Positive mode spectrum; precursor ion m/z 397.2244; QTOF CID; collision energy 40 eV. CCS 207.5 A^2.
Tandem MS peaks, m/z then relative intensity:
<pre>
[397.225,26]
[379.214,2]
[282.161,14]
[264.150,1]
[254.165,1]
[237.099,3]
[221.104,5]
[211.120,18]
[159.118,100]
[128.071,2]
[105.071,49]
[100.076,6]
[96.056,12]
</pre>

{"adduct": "[M+H]+", "neutral_mass": "396.2161", "precursor_ion": "C22H29N4O3+", "formula": "C22H28N4O3", "groups": "amide, benzene ring, morpholine, pyrazole", "smiles": "Cc1cccc(C2(C(=O)Nc3ccn(CC(=O)N4CCOCC4)n3)CCCC2)c1"}
